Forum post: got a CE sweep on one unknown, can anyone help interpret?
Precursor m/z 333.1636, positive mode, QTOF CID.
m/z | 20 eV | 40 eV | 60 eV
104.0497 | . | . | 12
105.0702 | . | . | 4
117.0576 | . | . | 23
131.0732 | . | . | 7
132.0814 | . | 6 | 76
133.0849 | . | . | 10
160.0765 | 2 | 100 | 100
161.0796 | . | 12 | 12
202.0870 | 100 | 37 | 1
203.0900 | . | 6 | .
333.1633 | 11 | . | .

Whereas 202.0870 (C12H12NO2+) is the most intense fragment under gentle conditions, 160.0765 (C10H10NO+) prevails under harsh ones.
Adduct: [M+H]+
Fragments: 202.0870 C12H12NO2+, 160.0765 C10H10NO+, 132.0814 C9H10N+, 117.0576 C8H7N+, 104.0497 C7H6N+
Formula: C18H24N2O2S
Smiles: CC(=O)N1CCCc2cc(C(=O)N3CCSC(C)C3C)ccc21
Name: 1-[6-(2,3-dimethylthiomorpholine-4-carbonyl)-1,2,3,4-tetrahydroquinolin-1-yl]ethan-1-one
